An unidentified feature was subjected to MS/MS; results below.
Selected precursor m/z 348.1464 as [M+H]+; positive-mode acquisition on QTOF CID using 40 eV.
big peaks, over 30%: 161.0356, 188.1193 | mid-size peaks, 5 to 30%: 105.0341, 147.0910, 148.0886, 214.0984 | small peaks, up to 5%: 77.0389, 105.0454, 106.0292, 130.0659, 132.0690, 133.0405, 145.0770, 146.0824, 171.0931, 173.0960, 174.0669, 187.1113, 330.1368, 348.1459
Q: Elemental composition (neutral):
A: C19H17N5O2
Q: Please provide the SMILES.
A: Cc1cc(C)n(-c2ccc(NC(=O)c3cc(-c4ccco4)[nH]n3)cc2)n1
